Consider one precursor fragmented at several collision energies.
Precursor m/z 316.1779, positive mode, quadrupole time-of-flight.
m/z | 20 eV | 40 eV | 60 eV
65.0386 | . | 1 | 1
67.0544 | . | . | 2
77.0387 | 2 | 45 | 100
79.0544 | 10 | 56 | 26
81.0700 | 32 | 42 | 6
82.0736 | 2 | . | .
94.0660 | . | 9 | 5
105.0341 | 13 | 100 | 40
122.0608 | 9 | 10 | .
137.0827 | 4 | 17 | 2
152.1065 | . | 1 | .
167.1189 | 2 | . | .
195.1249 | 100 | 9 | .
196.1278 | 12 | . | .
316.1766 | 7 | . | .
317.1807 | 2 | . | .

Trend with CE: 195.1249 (C9H15N4O+) dominant early, 77.0387 (C6H5+) dominant late.
adduct: [M+H]+
fragments: 195.1249 C9H15N4O+, 137.0827 C6H9N4+, 105.0341 C7H5O+, 79.0544 C6H7+, 77.0387 C6H5+
formula: C16H21N5O2
smiles: COCCn1nnc(C2(NC(=O)c3ccccc3)CCCC2)n1
name: N-{1-[2-(2-methoxyethyl)-2H-1,2,3,4-tetrazol-5-yl]cyclopentyl}benzamide
